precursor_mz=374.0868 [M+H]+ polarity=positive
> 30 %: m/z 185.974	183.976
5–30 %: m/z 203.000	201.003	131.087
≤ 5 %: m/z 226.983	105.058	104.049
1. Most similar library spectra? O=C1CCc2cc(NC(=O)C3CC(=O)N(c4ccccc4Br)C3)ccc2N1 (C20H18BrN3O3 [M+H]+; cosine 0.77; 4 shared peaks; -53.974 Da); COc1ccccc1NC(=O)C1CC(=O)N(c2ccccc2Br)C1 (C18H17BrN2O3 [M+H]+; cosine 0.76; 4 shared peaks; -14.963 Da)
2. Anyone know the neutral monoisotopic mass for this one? 373.0790
3. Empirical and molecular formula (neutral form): C18H20BrN3O
4. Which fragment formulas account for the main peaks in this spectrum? 201.003 C7H10BrN2+, 183.976 C7H7BrN+, 131.087 C10H11+
5. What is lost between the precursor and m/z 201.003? C11H11NO
6. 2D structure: CC(NC(=O)NC1(C)Cc2ccccc2C1)c1ccc(Br)cn1
7. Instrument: Bruker timsTOF Pro 2
8. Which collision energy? 40 eV
9. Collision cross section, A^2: 178.8
